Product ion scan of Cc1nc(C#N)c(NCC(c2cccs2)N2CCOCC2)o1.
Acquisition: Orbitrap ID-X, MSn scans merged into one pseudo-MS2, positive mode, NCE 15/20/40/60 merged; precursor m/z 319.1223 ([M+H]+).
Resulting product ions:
65.0384	33
88.0755	42	C4H10NO+
104.0493	23
109.0105	100	C6H5S+
136.0214	59	C7H6NS+
148.0214	23	C8H6NS+
163.0323	34	C8H7N2S+
191.0272	98
